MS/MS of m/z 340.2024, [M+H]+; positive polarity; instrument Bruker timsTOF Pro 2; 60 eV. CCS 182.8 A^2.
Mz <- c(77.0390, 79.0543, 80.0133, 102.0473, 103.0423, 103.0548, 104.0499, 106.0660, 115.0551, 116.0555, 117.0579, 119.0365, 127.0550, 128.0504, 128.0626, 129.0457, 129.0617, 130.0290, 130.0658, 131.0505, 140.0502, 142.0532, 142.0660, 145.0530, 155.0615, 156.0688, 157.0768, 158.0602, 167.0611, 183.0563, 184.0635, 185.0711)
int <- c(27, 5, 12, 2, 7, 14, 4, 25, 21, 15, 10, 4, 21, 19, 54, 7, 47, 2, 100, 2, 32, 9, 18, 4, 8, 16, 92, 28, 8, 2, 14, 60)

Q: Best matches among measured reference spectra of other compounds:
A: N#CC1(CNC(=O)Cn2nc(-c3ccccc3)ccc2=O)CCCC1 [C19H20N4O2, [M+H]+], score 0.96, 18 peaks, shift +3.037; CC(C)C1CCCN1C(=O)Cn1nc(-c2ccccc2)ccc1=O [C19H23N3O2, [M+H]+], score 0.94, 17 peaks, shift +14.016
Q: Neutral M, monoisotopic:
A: 339.1947
Q: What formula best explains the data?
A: C20H25N3O2
Q: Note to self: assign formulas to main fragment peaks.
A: 185.0711 C11H9N2O+; 157.0768 C10H9N2+; 77.0390 C6H5+
Q: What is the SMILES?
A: CC1CC1CN(C(=O)Cn1nc(-c2ccccc2)ccc1=O)C(C)C
